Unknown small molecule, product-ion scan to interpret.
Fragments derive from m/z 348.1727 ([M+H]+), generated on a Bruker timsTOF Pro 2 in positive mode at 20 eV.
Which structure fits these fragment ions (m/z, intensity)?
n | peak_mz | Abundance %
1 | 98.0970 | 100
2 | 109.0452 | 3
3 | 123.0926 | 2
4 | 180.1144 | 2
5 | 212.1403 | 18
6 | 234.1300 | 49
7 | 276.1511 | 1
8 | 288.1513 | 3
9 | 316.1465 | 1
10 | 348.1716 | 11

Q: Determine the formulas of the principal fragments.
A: 288.1513 C16H19FN3O+, 234.1300 C14H17FNO+, 98.0970 C6H12N+
Q: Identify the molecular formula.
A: C18H22FN3O3
Q: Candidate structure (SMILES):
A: COCc1nc(C2CCCCCN2C(=O)Cc2cccc(F)c2)no1
